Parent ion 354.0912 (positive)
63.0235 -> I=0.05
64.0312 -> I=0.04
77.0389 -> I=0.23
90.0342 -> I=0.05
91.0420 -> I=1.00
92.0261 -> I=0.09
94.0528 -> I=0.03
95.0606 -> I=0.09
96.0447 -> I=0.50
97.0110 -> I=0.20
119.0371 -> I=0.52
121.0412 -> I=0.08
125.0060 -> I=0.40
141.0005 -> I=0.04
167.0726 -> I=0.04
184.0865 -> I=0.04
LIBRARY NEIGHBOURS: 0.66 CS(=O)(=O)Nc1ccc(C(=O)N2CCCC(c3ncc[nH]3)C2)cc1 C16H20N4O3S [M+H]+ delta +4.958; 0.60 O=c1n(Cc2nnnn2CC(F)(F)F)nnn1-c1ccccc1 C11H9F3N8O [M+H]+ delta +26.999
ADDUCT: [M+H]+
CANDIDATE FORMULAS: C18H15N3O3S (+1.4 ppm), C15H22ClF2NS2 (-3.1 ppm), C10H11F4N7O3 (-5.7 ppm), C13H21FNO5PS (-6.5 ppm), C23H15NOS (-9.9 ppm); 105 CHNOPSFCl formulas within 10 ppm
FORMULA: C18H15N3O3S
PRECURSOR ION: C18H16N3O3S+
FRAGMENTS: 125.0060 C6H5OS+, 119.0371 C7H5NO+, 97.0110 C5H5S+, 91.0420 C6H5N+, 77.0389 C6H5+
SMILES: O=C(Nc1ccncc1)c1cccc(NS(=O)(=O)c2ccccc2)c1
INSTRUMENT: Bruker timsTOF Pro 2
COLLISION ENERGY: 60 eV
CCS: 188.8
